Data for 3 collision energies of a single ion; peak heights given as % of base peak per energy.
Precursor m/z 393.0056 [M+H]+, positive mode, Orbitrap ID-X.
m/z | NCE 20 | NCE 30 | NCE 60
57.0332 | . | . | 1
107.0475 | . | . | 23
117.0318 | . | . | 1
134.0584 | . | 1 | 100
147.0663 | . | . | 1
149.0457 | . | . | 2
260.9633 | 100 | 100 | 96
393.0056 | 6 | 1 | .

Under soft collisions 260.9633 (C6H6IN4+) leads; under hard collisions 134.0584 (C6H6N4+) leads.
Fragments: 260.9633 C6H6IN4+; 134.0584 C6H6N4+
Formula: C11H13IN4O4
Name: 5-Iodotubercidin
Smiles: C(O)C1OC(n2cc(I)c3c(N)ncnc32)C(O)C1O
